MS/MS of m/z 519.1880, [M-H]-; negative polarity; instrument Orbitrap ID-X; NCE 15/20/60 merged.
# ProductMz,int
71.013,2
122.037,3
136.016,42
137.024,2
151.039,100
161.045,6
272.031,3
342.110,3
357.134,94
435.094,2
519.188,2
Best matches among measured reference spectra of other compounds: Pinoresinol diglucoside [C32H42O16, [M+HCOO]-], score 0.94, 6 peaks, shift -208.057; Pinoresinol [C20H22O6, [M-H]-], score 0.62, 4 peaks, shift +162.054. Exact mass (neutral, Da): 520.1945. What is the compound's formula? C26H32O11. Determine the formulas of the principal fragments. 357.134 C20H21O6-; 342.110 C19H18O6-; 161.045 C6H9O5-; 151.039 C8H7O3-; 136.016 C7H4O3-. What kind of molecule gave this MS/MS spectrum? Lignan glycosides. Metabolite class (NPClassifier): Shikimates and Phenylpropanoids > Lignans > Furofuranoid lignans. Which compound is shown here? Epipinoresinol-4'-O-|A-D-glucoside. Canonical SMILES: C12COC(c3ccc(O)c(OC)c3)C1COC2c1ccc(OC2OC(CO)C(O)C(O)C2O)c(OC)c1. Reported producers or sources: Cistanche tubulosa, Cistanche phelypaea and 14 more.
